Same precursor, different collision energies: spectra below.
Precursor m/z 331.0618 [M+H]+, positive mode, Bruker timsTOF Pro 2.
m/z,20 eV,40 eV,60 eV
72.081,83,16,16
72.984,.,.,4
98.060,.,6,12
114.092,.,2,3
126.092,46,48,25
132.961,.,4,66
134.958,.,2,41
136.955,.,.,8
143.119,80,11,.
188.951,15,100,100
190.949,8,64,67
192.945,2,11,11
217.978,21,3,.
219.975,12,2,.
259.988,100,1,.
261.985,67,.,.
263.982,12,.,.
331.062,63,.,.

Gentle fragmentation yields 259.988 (C10H8Cl2NO3+) as the main ion, while stronger fragmentation makes 188.951 (C7H3Cl2O2+) the main ion.
FORMULA: C14H16Cl2N2O3
SMILES: O=C(NCCC(=O)N1CCCC1)c1ccc(Cl)c(Cl)c1O
NAME: 3,4-dichloro-2-hydroxy-N-[3-oxo-3-(pyrrolidin-1-yl)propyl]benzamide
